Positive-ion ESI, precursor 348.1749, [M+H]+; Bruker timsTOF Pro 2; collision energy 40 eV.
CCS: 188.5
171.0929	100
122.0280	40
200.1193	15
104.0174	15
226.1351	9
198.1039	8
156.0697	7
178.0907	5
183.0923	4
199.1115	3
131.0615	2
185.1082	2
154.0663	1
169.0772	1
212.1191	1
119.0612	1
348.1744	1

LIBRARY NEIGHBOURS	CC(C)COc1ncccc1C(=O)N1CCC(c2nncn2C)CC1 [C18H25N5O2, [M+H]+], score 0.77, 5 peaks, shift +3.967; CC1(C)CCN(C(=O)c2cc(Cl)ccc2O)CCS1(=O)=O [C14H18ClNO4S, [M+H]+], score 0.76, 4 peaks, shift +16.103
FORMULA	C18H25N3O2S
SMILES	CC(C)(C)S(=O)(=O)CCN1CC=C(c2c[nH]c3ncccc23)CC1
